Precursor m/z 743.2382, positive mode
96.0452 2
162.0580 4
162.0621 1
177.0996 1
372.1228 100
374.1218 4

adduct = [2M+H]+
formula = C15H21N3O6S
fragments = 162.0580 C6H12NO2S+
smiles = CS(=O)(=O)N1CCC(N(CC(=O)O)C(=O)COc2cccnc2)CC1
instrument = Bruker timsTOF Pro 2
collision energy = stepped 20/40/60 eV
ccs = 243.2
